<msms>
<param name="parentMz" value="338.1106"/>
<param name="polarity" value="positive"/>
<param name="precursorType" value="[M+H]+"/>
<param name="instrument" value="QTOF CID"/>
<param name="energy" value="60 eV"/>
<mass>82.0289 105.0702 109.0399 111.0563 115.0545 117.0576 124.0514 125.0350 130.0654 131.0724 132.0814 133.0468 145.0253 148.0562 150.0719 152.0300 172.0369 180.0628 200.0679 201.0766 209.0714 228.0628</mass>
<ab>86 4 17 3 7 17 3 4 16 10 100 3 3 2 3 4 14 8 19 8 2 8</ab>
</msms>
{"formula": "C16H14F3N3O2", "smiles": "c1ccc2c(c1)C(C(F)(F)F)CCN2C(=O)c1cc(OC)ncn1"}
